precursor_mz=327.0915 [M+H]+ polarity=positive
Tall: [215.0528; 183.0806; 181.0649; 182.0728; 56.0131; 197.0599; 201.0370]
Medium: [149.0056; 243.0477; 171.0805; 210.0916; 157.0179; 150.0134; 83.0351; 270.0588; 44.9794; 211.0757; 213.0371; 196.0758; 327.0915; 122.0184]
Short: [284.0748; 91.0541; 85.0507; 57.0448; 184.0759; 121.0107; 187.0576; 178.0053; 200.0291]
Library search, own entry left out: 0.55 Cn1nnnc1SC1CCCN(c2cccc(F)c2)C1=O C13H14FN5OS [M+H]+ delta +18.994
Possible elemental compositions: C16H14N4O2S (+1.5 ppm), C13H21ClFO4P (-2.4 ppm), C13H12F6N2O (-3.6 ppm), C13H13ClF2N6 (-4.9 ppm); 39 CHNOPSFCl formulas within 5 ppm
Formula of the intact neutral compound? C16H14N4O2S
Assigned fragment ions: 215.0528 C13H11OS+; 183.0806 C13H11O+; 181.0649 C13H9O+
SMILES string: Cn1nnnc1SCC(=O)c1ccc(Oc2ccccc2)cc1
Instrument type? Orbitrap ID-X
Energy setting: NCE 30%
